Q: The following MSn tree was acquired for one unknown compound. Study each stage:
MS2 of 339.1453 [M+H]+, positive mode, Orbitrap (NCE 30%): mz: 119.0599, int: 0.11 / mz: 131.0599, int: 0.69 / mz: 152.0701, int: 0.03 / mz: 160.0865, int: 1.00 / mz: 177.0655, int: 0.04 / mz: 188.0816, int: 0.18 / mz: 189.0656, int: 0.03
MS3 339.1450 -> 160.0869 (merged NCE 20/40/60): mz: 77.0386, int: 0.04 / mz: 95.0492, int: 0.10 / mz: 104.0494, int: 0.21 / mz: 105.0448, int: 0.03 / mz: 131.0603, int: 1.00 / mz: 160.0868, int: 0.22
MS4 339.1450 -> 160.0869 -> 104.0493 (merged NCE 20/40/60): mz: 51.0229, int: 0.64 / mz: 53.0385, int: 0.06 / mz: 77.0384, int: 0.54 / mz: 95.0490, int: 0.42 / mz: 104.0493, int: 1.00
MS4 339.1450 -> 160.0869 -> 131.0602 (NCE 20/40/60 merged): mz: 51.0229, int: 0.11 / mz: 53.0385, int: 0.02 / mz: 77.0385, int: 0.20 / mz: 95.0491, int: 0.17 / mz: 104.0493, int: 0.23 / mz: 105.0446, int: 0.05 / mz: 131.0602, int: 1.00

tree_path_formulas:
C18H19N4O3+ -(C9H9NO3)-> C9H10N3+ -(C2H4N2)-> C7H6N+
C18H19N4O3+ -(C9H9NO3)-> C9H10N3+ -(CH3N)-> C8H7N2+
FORMULA	C18H18N4O3
SMILES	c1ccc(C(=O)OC)c(NC(=O)CNCn2cnc3ccccc32)c1
